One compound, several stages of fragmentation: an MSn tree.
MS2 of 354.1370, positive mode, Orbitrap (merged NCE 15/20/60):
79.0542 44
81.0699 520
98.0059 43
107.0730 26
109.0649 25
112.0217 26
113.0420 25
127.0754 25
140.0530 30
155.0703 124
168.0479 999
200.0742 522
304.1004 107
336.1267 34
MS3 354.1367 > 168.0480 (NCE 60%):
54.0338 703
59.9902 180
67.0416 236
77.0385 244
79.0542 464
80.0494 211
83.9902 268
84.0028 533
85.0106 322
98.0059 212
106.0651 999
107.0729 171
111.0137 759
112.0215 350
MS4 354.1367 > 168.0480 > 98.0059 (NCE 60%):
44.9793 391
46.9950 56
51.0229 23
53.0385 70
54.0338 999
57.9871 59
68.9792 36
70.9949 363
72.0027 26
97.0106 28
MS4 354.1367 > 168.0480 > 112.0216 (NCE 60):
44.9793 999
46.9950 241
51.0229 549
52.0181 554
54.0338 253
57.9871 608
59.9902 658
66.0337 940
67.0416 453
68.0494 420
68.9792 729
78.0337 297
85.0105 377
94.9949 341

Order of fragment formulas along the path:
C17H24NO5S+ -(C9H14O4)-> C8H10NOS+ -(C3H4O)-> C5H6NS+
Question: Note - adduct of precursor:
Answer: [M+H]+
Question: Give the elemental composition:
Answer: C17H23NO5S
Question: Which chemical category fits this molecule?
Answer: Thiophenes / Thiophene carboxylic acids and derivatives
Question: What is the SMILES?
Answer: CCCc1cc(C(=O)OC)c(NC(=O)C2CCCCC2C(=O)O)s1
